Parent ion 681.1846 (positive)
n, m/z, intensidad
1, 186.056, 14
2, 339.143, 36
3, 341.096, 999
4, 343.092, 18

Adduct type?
[2M+H]+
What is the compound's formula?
C18H16N2O3S
State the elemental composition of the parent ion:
C36H33N4O6S2+
What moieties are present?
amide; benzene ring
SMILES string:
Cc1ccc(-c2ocnc2C(=O)Nc2ccc(S(C)=O)cc2)cc1
Which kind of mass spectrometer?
Bruker timsTOF Pro 2
CE:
20 eV
CCS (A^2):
248.2
